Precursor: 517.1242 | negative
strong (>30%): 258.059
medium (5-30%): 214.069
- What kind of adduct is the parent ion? [2M-H]-
- Which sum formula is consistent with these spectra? C11H11F2NO4
- Can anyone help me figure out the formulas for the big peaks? 214.069 C10H10F2NO2-
- Ring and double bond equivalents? 6
- Structure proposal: CC1(C(=O)NCc2ccc(C(=O)O)o2)CC1(F)F
- MS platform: Bruker timsTOF Pro 2
- Collision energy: 20 eV
- Collision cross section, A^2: 210.7
